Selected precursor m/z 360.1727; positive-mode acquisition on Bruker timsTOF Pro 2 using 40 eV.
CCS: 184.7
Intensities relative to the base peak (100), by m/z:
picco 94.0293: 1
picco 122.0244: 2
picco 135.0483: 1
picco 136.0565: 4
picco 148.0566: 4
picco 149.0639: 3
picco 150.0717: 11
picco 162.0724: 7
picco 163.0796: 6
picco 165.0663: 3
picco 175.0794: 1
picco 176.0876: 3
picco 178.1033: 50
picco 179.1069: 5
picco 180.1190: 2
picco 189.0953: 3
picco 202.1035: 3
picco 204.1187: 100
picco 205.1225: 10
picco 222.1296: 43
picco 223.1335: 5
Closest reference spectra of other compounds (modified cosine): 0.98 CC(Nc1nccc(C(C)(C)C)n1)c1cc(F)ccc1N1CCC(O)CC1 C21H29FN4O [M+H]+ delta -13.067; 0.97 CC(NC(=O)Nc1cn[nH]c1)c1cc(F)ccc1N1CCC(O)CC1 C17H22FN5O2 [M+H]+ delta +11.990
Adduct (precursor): [M+H]+
Neutral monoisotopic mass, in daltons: 359.1645
Top-ranked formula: C19H22FN3O3
Ring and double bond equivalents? 10
Top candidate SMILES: CC(NC(=O)c1ncccc1O)c1cc(F)ccc1N1CCC(O)CC1
